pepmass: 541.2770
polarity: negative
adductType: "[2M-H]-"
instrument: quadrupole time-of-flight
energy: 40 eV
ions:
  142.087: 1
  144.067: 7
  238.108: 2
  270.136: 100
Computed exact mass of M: 271.1420
Molecular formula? C13H21NO5
Fragment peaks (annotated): 270.136 C13H20NO5-, 144.067 C6H10NO3-
Functional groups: carboxylic acid; amide; alcohol; methoxy; piperidine
Please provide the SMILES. COC1(CC(=O)N2CCC(O)(C(=O)O)CC2)CCC1
